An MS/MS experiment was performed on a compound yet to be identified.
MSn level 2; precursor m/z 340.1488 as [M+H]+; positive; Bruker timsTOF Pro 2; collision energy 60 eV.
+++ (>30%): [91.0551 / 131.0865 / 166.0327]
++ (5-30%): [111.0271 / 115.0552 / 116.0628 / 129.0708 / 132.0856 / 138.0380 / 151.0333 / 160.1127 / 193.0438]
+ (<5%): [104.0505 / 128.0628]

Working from [M+H]+: M = 340.1488 - 1.0073 = 339.1415 Da.
Candidate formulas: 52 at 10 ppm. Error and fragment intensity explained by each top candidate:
C16H22FN3O2S -0.5 ppm, 100%
C19H21N3OS +2.9 ppm, 100%
C16H25N3OS2 -7.0 ppm, 100%
C12H18FN9S +7.5 ppm, 100%
Coverage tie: C19H21N3OS and C16H25N3OS2. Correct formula C19H21N3OS, mass error +2.9 ppm, RDBE 11.
Explained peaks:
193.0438 C9H9N2OS+, loss of C10H13N
160.1127 C11H14N+, loss of C8H8N2OS
151.0333 C7H7N2S+, loss of C12H15NO
131.0865 C10H11+, loss of C9H11N3OS
129.0708 C10H9+, loss of C9H13N3OS
116.0628 C9H8+, loss of C10H14N3OS
115.0552 C9H7+, loss of C10H15N3OS
91.0551 C7H7+, loss of C12H15N3OS; benzyl/tropylium
It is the C19H21N3OS compound drawn as Cc1sc2nc(CN3Cc4ccccc4CC3C)[nH]c(=O)c2c1C.
